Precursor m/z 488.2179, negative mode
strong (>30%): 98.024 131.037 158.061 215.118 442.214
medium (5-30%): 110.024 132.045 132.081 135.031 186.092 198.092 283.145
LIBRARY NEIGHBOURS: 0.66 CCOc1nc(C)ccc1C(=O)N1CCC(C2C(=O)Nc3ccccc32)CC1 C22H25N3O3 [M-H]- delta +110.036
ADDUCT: [M+HCOO]-
NEUTRAL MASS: 443.2209
CANDIDATE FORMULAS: C22H38ClN3S2 (+0.3 ppm), C17H35F2N5O2S2 (-0.7 ppm), C23H33F3NO2P (-0.9 ppm), C24H33ClF3NO (-1.3 ppm), C27H29N3O3 (-2.7 ppm); 60 CHNOPSFCl formulas within 5 ppm
FORMULA: C27H29N3O3
SMILES: O=C1Nc2ccccc2C1C1CCN(C(=O)C2CC(=O)N(c3ccc4c(c3)CCC4)C2)CC1
INSTRUMENT: Orbitrap ID-X
COLLISION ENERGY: NCE 15/20/60 merged
